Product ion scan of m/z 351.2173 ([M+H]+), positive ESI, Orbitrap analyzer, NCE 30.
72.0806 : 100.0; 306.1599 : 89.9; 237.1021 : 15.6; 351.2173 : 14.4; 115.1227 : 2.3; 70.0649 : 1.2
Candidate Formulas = C21H34S2 (-0.5 ppm), C13H27F5N4O (-1.4 ppm), C21H26N4O (-1.8 ppm), C13H28ClFN8 (-2.6 ppm), C14H31N4O4P (+4.9 ppm); 14 CHNOPSFCl formulas within 5 ppm
Formula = C21H26N4O
Fragments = 306.1599 C19H20N3O+; 237.1021 C15H13N2O+; 72.0806 C4H10N+
Groups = methoxy, tertiary amine, benzene ring, pyrimidine
Smiles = CCN(CCN(C)C)c1nc(-c2ccc(OC)cc2)nc2ccccc12
Name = N-[2-(DIMETHYLAMINO)ETHYL]-N-ETHYL-2-(4-METHOXYPHENYL)QUINAZOLIN-4-AMINE
